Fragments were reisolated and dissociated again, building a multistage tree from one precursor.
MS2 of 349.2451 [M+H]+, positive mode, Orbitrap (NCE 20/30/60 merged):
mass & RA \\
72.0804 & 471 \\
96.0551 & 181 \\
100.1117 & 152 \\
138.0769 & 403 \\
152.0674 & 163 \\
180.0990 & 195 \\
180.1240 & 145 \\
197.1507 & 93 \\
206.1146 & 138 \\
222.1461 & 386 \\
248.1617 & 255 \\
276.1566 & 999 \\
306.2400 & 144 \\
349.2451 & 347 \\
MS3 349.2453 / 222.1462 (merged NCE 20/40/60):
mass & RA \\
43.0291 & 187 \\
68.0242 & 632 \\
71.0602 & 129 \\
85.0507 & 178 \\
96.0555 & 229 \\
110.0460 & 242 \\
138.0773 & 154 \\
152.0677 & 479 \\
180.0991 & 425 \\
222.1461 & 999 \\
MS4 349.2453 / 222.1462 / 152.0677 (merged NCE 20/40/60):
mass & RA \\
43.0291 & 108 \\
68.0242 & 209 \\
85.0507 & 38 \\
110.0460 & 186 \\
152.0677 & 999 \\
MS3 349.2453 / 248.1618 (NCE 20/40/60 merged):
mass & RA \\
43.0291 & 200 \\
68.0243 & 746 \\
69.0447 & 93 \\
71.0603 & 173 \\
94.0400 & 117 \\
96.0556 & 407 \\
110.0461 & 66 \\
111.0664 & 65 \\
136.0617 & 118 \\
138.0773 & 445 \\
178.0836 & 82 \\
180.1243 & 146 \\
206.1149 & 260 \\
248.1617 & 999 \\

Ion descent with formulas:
C16H29N8O+, minus C7H13NO gives C9H16N7+
C16H29N8O+, minus C5H11NO gives C11H18N7+
Q: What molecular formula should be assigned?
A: C16H28N8O
Q: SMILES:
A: c1(NC(C)C)nc(NCC)nc(N(C#N)C(C)C(=O)N(CC)CC)n1
